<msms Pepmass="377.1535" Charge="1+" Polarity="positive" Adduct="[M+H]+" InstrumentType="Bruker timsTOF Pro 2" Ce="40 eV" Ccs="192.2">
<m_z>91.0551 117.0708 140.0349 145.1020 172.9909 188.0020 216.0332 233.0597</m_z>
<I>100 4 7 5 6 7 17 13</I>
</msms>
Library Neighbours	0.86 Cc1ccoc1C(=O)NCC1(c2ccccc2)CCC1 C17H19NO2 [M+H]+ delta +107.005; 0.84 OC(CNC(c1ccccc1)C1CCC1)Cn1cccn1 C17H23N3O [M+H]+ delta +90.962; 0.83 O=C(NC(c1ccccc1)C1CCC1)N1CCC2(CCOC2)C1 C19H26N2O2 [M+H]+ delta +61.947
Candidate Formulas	C17H18F2N6O2 (+0.8 ppm), C19H24N2O4S (+1.4 ppm), C13H27Cl2FN4O3 (+4.8 ppm), C13H24ClF3N4O3 (-7.1 ppm); 108 CHNOPSFCl formulas within 10 ppm
Formula	C19H24N2O4S
Precursor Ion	C19H25N2O4S+
Groups	amide, sulfonamide, benzene ring, furan
Smiles	Cc1oc(C(=O)NCC2(c3ccccc3)CCC2)cc1S(=O)(=O)N(C)C
Name	4-(dimethylsulfamoyl)-5-methyl-N-[(1-phenylcyclobutyl)methyl]furan-2-carboxamide
